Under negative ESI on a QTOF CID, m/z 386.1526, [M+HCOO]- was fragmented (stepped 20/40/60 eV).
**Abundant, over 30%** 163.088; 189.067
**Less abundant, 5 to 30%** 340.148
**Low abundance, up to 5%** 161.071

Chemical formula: C19H20FN3O2. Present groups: amide, urea, benzene ring, aryl fluoride. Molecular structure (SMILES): O=C(CNC(=O)NC1CC1c1cccc(F)c1)NCc1ccccc1.
